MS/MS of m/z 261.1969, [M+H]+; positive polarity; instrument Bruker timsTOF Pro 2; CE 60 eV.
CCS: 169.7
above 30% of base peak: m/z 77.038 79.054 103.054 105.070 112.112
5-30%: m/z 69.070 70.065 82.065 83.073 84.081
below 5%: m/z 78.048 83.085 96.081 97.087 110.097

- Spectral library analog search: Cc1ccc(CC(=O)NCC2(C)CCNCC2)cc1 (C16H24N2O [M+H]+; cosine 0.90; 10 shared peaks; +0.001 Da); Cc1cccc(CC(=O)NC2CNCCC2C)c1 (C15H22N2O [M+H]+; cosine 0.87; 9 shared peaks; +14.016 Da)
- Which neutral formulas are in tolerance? C13H25FN2O2 (-1.5 ppm), C16H24N2O (+2.9 ppm), C14H29O2P (-3.4 ppm), C15H29ClO (-4.1 ppm), C9H21FN8 (+8.8 ppm)
- Elemental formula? C16H24N2O
- Precursor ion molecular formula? C16H25N2O+
- Determine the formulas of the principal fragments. 112.112 C7H14N+; 105.070 C8H9+; 103.054 C8H7+; 79.054 C6H7+; 77.038 C6H5+
- List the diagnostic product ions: 84.081 = tetrahydropyridinium (piperidine type); 77.038 = phenyl
- Compound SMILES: c1(C)ccc(CNC(=O)CN2CCCC(C)C2)cc1
- Which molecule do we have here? N-[(4-methylphenyl)methyl]-2-(3-methylpiperidin-1-yl)acetamide
